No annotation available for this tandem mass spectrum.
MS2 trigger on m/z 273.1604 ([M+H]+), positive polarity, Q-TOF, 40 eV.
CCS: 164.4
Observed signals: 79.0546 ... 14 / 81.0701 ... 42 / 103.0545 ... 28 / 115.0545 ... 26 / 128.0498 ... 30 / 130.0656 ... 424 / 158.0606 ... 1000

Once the [M+H]+ adduct is accounted for, M = 273.1604 - 1.0073 = 272.1531 Da.
13 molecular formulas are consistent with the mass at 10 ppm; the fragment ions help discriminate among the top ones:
C9H20N8S -0.1 ppm, 5%
C8H22ClFN6O +1.3 ppm, 64%
C7H22FN6O2P +2.0 ppm, 96%
C16H20N2O2 +2.4 ppm, 100%
C9H17FN8O +8.0 ppm, 69%
In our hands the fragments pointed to C16H20N2O2: +2.4 ppm, RDBE 8.
Interpretation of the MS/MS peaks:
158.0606 C10H8NO+, loss of C6H13NO
130.0656 C9H8N+, loss of C7H13NO2
128.0498 C9H6N+, loss of C7H15NO2
81.0701 C6H9+, loss of C10H12N2O2
Each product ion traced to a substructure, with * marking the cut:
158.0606 *Cc1cc2ccccc2nc1O
130.0656 *c1cc2ccccc2nc1*
128.0498 *c1cc2ccccc2nc1*
81.0701 *CC1(*)CCCC1
These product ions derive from OCC1(NCc2cc3ccccc3nc2O)CCCC1, molecular formula C16H20N2O2.
